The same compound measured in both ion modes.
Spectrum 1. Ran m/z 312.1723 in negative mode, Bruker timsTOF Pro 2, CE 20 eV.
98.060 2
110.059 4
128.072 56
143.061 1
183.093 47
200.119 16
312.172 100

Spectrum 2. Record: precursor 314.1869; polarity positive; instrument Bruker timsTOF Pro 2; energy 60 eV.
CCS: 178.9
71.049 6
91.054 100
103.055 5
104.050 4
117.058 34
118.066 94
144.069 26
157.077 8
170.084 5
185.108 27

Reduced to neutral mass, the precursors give 313.1796 from 312.1723 as [M-H]-; 313.1796 from 314.1869 as [M+H]+.
Deduce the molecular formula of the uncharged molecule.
C18H23N3O2
Annotated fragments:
from the [M+H]+ precursor, 185.108 C12H13N2+, 170.084 C11H10N2+, 157.077 C10H9N2+, 144.069 C9H8N2+, 71.049 C4H7O+
Structure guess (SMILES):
CCC(NC(=O)CC1CCCO1)c1nc(-c2ccccc2)c[nH]1
